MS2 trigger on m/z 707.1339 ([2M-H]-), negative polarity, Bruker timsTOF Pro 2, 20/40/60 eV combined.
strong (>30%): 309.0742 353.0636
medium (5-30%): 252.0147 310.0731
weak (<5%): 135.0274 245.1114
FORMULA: C15H18N2O4S2
FRAGMENTS: 353.0636 C15H17N2O4S2-, 135.0274 C8H7S-
GROUPS: carboxylic acid, tertiary amine, sulfonamide, benzene ring, thiophene
SMILES: O=C(O)CN1CCCN(S(=O)(=O)c2csc3ccccc23)CC1
NAME: 2-[4-(1-benzothiophene-3-sulfonyl)-1,4-diazepan-1-yl]acetic acid
